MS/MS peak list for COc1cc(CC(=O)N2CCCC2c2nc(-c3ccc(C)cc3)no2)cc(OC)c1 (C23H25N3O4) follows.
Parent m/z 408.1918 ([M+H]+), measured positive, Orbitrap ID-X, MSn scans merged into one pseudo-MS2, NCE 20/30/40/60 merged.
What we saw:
mz_values: [70.065, 151.075, 230.129, 248.128, 276.123, 408.191]
intensity_values: [100, 13, 12, 23, 2, 5]
